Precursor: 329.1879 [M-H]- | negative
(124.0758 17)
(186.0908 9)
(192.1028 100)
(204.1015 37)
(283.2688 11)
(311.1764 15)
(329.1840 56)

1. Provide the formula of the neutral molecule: C19H26N2O3
2. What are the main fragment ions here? 311.1764 C19H23N2O2-, 204.1015 C12H14NO2-, 192.1028 C11H14NO2-, 186.0908 C12H12NO-, 124.0758 C7H10NO-
3. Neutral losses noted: H2O (water) to 311.1764
4. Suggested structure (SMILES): CCOc1ccc(CC(CNC(=O)C2CC=CCC2)C(N)=O)cc1
5. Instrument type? Bruker timsTOF Pro 2
6. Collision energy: 20 eV
7. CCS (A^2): 191.1
